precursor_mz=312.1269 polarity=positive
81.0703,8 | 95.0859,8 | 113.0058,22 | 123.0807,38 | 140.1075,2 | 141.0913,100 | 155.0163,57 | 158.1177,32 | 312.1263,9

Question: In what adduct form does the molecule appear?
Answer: [M+H]+
Question: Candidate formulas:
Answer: C15H21NO4S (+1.6 ppm), C8H18F5N5S (-2.2 ppm), C12H20ClF2N3O2 (-5.1 ppm), C13H20F3NO2S (+9.4 ppm); 35 CHNOPSFCl formulas within 10 ppm
Question: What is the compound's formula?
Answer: C15H21NO4S
Question: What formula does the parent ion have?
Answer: C15H22NO4S+
Question: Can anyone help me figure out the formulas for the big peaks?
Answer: 158.1177 C8H16NO2+; 155.0163 C7H7O2S+; 141.0913 C8H13O2+; 123.0807 C8H11O+; 95.0859 C7H11+; 81.0703 C6H9+
Question: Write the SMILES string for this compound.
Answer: CC1CCC(CCC(=O)NC(CC(=O)O)c2cccs2)O1
Question: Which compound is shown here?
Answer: 3-[3-(5-methyloxolan-2-yl)propanamido]-3-(thiophen-2-yl)propanoic acid
Question: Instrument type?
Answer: Bruker timsTOF Pro 2
Question: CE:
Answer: 20 eV
Question: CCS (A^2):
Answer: 172.6
